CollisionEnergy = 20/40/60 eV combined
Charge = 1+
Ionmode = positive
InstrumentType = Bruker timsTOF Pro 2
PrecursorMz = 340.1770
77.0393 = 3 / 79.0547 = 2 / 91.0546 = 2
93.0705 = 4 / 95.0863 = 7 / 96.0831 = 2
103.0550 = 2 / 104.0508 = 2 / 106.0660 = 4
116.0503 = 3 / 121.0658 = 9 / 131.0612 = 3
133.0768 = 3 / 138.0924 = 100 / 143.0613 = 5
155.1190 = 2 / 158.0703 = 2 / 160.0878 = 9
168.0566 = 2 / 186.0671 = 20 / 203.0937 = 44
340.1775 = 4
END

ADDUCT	[M+H]+
NEUTRAL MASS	339.1695
PRECURSOR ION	C18H22N5O2+
FRAGMENTS	203.0937 C10H11N4O+, 186.0671 C10H8N3O+, 160.0878 C9H10N3+, 143.0613 C9H7N2+, 138.0924 C8H12NO+, 121.0658 C8H9O+, 95.0863 C7H11+, 93.0705 C7H9+
FORMULA	C18H21N5O2
GROUPS	lactam; urea; benzene ring; pyrazole
SMILES	O=C1CC2(NC(=O)Nc3cnn(-c4ccccc4)c3)CCCCC2N1
NAME	rac-1-[(3aR,7aS)-2-oxo-octahydro-1H-indol-3a-yl]-3-(1-phenyl-1H-pyrazol-4-yl)urea
